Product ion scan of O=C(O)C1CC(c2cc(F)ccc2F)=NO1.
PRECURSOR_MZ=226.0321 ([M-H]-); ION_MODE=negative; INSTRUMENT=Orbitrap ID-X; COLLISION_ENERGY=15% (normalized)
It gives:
strong (>30%): 41.0028 [C2HO-] 43.0185 [C2H3O-] 68.0137 [C3H2NO-]
medium (5-30%): 113.0204 [C6H3F2-] 138.0156 [C7H2F2N-] 226.0317 [C10H6F2NO3-]
weak (<5%): 136.0199 [C7H3FNO-] 162.0355 [C9H5FNO-]
